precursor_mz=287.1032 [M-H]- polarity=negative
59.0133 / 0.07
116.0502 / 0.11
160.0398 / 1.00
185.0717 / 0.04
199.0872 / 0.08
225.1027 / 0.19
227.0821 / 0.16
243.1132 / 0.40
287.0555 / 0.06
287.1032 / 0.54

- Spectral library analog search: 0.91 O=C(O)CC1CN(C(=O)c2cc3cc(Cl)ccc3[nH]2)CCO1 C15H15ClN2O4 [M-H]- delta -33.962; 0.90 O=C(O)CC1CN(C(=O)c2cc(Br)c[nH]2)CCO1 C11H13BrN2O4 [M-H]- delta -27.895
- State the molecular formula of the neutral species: C15H16N2O4
- Peak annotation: 243.1132 C14H15N2O2-; 227.0821 C13H11N2O2-; 225.1027 C14H13N2O-; 199.0872 C12H11N2O-; 116.0502 C8H6N-
- Structure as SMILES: c12ccccc1[nH]c(C(=O)N1CCOC(CC(=O)O)C1)c2
- Instrument: Orbitrap ID-X
- Collision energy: NCE 20%
